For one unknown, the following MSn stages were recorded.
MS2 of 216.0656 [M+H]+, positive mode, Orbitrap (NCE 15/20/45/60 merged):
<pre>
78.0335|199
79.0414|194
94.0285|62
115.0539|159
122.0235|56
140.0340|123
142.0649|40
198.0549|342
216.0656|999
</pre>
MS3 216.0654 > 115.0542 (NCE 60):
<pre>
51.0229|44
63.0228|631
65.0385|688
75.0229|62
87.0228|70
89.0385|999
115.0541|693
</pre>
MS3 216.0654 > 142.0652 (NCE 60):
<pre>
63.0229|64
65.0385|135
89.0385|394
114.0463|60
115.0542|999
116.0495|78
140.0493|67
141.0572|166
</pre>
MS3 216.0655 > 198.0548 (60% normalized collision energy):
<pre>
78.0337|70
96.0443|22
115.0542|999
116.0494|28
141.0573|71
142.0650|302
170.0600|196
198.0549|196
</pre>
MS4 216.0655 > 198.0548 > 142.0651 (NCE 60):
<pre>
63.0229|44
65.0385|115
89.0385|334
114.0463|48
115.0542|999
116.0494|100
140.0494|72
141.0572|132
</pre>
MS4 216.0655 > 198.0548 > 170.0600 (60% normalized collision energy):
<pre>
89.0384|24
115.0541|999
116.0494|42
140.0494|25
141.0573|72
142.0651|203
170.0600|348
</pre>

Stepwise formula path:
C12H10NO3+ -(C2H2O3)-> C10H8N+
C12H10NO3+ -(H2O)-> C12H8NO2+ -(C2O2)-> C10H8N+
C12H10NO3+ -(H2O)-> C12H8NO2+ -(CO)-> C11H8NO+
Identify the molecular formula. C12H9NO3. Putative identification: 3-phenoxypyridine-4-carboxylic acid. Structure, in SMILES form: O=C(O)c1ccncc1Oc1ccccc1.
